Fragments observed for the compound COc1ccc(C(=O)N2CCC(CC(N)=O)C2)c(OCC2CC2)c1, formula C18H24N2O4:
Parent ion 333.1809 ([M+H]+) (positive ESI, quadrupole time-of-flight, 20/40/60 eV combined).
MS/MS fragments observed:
mz | RelativeIntensity | Ion
--- | --- | ---
95.050 | 8 | C6H7O+
105.035 | 3 | C7H5O+
108.021 | 4 | 
112.077 | 21 | C6H10NO+
123.045 | 2 | C7H7O2+
129.103 | 60 | C6H13N2O+
133.029 | 3 | C8H5O2+
151.039 | 100 | C8H7O3+
155.082 | 9 | C7H11N2O2+
163.039 | 9 | C9H7O3+
177.091 | 5 | C11H13O2+
205.086 | 52 | C12H13O3+
279.134 | 36 | C14H19N2O4+
291.135 | 3 | C15H19N2O4+
333.181 | 32 | C18H25N2O4+
CCS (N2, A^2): 181.9
